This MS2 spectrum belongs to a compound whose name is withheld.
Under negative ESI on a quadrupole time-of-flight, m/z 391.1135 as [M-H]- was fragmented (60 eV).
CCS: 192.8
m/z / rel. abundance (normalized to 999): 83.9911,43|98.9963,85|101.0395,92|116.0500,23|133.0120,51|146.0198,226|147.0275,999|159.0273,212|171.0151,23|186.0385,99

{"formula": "C22H20N2O3S", "smiles": "s1c(C(=O)NC(Cc2c[nH]c3ccccc23)C(=O)OC)c(C)c2ccccc12"}
